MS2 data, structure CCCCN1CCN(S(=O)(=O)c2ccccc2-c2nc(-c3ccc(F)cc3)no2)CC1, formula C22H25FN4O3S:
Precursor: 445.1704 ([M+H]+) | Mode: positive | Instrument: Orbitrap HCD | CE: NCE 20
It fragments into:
m/z (Th),Relative
99.0910,0.09
139.1223,0.05
140.1301,0.03
141.1380,0.04
142.1458,0.04
303.0228,0.03
309.1266,0.04
445.1698,1.00
